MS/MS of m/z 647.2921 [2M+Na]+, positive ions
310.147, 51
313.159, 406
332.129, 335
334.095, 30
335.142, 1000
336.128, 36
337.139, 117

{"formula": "C15H24N2O3S", "precursor_ion": "C30H48N4NaO6S2+", "groups": "amide, sulfonamide, piperidine", "smiles": "O=C(C1CC1C1CC1)N1CCCC(N2CCCS2(=O)=O)C1", "instrument": "Bruker timsTOF Pro 2", "collision_energy": "20 eV", "ccs": "236.2"}
